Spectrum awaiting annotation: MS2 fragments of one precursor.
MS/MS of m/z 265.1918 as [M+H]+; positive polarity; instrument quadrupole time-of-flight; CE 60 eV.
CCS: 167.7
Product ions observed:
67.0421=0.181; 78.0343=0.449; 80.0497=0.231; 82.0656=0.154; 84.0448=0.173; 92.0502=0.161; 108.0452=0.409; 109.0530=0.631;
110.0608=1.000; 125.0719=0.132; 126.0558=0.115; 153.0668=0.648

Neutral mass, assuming [M+H]+: 265.1918 - 1.0073 = 264.1845 Da.
A 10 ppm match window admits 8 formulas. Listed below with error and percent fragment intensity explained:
C15H24N2O2 +2.8 ppm, 100%
C10H25ClN6 +6.1 ppm, 39%
C8H21FN8O +8.7 ppm, 27%
Note: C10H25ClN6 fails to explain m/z 110.0608, but C15H24N2O2 accounts for it as C6H8NO+.
Best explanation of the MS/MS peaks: C15H24N2O2 (+2.8 ppm, RDBE 5).
Assigned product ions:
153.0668 C7H9N2O2+, loss of C8H16
110.0608 C6H8NO+, loss of C9H17NO
109.0530 C6H7NO+, loss of C9H18NO
108.0452 C6H6NO+, loss of C9H19NO
92.0502 C6H6N+, loss of C9H19NO2
82.0656 C5H8N+, loss of C10H17NO2
80.0497 C5H6N+, loss of C10H19NO2
78.0343 C5H4N+, loss of C10H21NO2
67.0421 C4H5N+, loss of C11H20NO2
Result: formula C15H24N2O2, SMILES CCC(C)N(C(=O)c1ccn(C)c(=O)c1)C(C)CC
